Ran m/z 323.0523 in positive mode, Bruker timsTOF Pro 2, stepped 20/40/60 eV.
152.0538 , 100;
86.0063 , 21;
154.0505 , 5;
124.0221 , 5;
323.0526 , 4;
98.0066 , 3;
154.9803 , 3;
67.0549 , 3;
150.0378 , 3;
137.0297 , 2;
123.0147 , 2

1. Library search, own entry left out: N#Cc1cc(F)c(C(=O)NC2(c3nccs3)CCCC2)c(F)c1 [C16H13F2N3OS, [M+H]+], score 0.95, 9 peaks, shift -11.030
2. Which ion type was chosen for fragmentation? [M+H]+
3. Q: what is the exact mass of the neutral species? 322.0446
4. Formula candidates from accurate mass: C14H14N2O3S2 (+1.4 ppm), C22H7FO2 (+6.3 ppm), C10H10N8OS2 (+9.7 ppm); 97 CHNOPSFCl formulas within 10 ppm
5. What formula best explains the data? C14H14N2O3S2
6. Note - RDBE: 9
7. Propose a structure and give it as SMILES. N(C(=O)c1ccc(C(=O)O)s1)C1(c2nccs2)CCCC1
